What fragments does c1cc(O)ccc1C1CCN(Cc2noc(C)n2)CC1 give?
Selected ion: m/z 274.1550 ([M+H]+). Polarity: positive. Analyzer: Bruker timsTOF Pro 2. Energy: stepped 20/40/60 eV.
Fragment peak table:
70.0656 = 2; 91.0549 = 10; 107.0499 = 6; 119.0499 = 24; 147.0815 = 4; 190.1241 = 100;
215.1191 = 2; 274.1562 = 16
CCS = 169.3
